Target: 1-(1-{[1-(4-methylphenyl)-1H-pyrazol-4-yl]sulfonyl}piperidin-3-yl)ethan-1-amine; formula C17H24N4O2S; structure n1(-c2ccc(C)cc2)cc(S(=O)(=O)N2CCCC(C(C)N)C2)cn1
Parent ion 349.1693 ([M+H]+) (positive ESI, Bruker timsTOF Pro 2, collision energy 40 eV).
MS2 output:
+++ [30-100%] | 118.065 128.062 129.070 157.077 221.038
++ [5-30%] | 110.097 127.055 159.091 173.071 223.035 332.142
+ [0-5%] | 91.054
